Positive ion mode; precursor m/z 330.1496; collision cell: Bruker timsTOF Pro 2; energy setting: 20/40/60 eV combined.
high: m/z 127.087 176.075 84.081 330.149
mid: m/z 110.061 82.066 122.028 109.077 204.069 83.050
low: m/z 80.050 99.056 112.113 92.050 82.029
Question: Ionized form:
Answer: [M+H]+
Question: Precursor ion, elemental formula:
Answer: C14H24N3O4S+
Question: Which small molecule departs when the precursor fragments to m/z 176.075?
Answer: C7H10N2O2
Question: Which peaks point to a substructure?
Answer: 84.081 = tetrahydropyridinium (piperidine type)
Question: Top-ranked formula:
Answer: C14H23N3O4S
Question: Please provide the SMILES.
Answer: C1(c2noc(C3CCN(S(=O)(=O)CC)CC3)n2)CCOCC1
